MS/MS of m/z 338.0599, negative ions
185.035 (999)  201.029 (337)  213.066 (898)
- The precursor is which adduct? [M-H]-
- Formulas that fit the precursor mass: C20H9F4N (+0.2 ppm), C18H6FN7 (+0.9 ppm), C15H15F2N3S2 (-1.1 ppm), C17H13N3O3S (-1.7 ppm), C17H11ClFN5 (-4.5 ppm); 46 CHNOPSFCl formulas within 5 ppm
- Suggest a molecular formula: C17H13N3O3S
- Resolved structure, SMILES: CCn1c(=O)c(-c2nc(-c3cccs3)no2)c(O)c2ccccc21
- Compound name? 1-ETHYL-4-HYDROXY-3-[3-(THIOPHEN-2-YL)-1,2,4-OXADIAZOL-5-YL]-1,2-DIHYDROQUINOLIN-2-ONE
- MS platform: Orbitrap ID-X
- CE: 60% (normalized)
